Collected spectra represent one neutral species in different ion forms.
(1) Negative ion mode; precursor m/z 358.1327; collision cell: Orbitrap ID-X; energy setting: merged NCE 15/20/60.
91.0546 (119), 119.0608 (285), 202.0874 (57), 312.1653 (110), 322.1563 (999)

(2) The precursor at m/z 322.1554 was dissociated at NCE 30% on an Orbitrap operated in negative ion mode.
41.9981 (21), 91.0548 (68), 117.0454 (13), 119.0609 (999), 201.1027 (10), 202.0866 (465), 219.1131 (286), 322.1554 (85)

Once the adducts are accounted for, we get 323.1633 from 358.1327 as [M+Cl]-, 323.1627 from 322.1554 as [M-H]-.
formula: C19H21N3O2
fragments: from the [M-H]- precursor, 219.1131 C12H15N2O2-, 202.0866 C12H12NO2-, 119.0609 C7H7N2-
smiles: O=C(NC(C(=O)NN=Cc1ccccc1)C(C)C)c1ccccc1
